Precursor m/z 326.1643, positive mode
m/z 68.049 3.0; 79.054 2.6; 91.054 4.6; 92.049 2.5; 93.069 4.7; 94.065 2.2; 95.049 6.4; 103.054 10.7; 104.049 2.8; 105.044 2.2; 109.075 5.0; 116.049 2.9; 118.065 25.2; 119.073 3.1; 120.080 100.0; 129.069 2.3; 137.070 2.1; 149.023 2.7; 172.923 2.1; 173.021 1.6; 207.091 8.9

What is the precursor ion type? [M+H]+. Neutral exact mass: 325.1579. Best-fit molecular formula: C22H19N3. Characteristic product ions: 91.054 = benzyl/tropylium. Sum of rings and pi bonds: 15. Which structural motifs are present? aniline nitrogen, nitrile, benzene ring. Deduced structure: N#Cc1ccc(C2N(c3ccccc3)CCN2c2ccccc2)cc1. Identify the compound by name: 4-(1,3-diphenylimidazolidin-2-yl)benzonitrile. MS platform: Orbitrap ID-X. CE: NCE 60.
